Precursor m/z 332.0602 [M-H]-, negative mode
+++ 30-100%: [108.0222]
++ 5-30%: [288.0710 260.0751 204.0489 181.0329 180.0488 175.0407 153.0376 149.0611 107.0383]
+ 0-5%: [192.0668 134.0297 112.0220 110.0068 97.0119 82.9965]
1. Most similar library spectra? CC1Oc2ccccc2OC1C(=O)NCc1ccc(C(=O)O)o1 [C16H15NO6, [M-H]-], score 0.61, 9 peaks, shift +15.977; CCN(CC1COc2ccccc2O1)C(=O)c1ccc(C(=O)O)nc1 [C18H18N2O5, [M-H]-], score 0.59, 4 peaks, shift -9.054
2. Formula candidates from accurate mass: C16H15NO5S (+1.1 ppm), C9H18ClFN3O5P (+5.4 ppm), C12H15NO10 (-6.4 ppm), C10H15ClF3N3O4 (-8.5 ppm), C10H13F2N7S2 (+9.9 ppm); 79 CHNOPSFCl formulas within 10 ppm
3. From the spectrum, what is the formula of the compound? C16H15NO5S
4. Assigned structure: CC1Oc2ccccc2OC1C(=O)NCc1ccc(C(=O)O)s1
5. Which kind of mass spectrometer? Bruker timsTOF Pro 2
6. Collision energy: stepped 20/40/60 eV
7. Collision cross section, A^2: 170.9
